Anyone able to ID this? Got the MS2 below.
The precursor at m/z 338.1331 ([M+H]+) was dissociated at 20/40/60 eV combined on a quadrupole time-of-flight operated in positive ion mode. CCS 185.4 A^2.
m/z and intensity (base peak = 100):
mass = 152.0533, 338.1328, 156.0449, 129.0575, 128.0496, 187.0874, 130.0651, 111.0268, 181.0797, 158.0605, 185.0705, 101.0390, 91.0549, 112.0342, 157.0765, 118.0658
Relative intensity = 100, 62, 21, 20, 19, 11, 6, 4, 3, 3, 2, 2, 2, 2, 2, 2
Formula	C19H19N3OS
Smiles	CN(Cc1nc2c(s1)CCCC2)C(=O)c1ccc2ncccc2c1
